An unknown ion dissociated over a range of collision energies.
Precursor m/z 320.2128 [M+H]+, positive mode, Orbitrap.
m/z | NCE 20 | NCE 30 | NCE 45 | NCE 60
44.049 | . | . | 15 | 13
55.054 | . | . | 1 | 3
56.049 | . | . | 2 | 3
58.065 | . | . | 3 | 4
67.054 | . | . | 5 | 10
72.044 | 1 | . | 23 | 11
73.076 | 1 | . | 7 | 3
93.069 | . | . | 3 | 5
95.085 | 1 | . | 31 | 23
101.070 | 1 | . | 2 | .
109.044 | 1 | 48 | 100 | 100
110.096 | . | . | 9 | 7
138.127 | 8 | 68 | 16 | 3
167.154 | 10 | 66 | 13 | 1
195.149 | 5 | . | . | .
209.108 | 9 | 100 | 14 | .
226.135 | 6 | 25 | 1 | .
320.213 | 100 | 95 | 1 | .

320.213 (C18H27FN3O+) dominates at low energy and 109.044 (C7H6F+) at high energy.
{"fragments": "226.135 C11H17FN3O+; 209.108 C11H14FN2O+; 167.154 C10H19N2+; 138.127 C9H16N+; 109.044 C7H6F+; 95.085 C7H11+; 72.044 C3H6NO+; 67.054 C5H7+", "formula": "C18H26FN3O", "smiles": "O=C(CN1CCNCC12CCCCC2)NCc1ccc(F)cc1", "name": "2-{1,4-diazaspiro[5.5]undecan-1-yl}-N-[(4-fluorophenyl)methyl]acetamide"}
